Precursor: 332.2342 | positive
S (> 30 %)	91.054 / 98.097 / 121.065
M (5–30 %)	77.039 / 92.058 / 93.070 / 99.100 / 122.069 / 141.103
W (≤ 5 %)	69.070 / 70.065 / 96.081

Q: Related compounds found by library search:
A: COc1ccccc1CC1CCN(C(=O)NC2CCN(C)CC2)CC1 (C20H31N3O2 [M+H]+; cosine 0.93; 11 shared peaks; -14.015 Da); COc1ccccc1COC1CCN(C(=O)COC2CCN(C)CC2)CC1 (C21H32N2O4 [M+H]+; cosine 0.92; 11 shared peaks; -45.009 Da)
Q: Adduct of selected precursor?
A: [M+H]+
Q: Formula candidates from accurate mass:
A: C12H29N9S (+0.8 ppm), C19H29N3O2 (+2.9 ppm), C9H27F2N9O2 (+4.1 ppm), C24H29N (-9.3 ppm); 13 CHNOPSFCl formulas within 10 ppm
Q: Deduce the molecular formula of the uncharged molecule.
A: C19H29N3O2
Q: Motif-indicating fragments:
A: 77.039 = phenyl
Q: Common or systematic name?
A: 3-{[1-(2-methoxyphenyl)cyclobutyl]methyl}-1-[(piperidin-4-yl)methyl]urea
Q: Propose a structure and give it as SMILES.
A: COc1ccccc1C1(CNC(=O)NCC2CCNCC2)CCC1
Q: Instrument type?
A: Bruker timsTOF Pro 2
Q: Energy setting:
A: 60 eV
Q: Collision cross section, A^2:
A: 180.3
